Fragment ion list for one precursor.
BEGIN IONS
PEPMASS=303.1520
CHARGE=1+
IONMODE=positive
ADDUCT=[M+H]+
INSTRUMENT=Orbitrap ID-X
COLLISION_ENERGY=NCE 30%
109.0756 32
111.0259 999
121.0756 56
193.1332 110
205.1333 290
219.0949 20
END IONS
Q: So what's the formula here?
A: C17H22N2OS
Q: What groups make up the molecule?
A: amide, aniline nitrogen, benzene ring, thiophene
Q: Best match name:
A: N-(4-{[(5-methyl-2-thienyl)methyl]amino}phenyl)pentanamide
Q: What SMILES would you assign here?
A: CCCCC(=O)Nc1ccc(NCc2ccc(C)s2)cc1
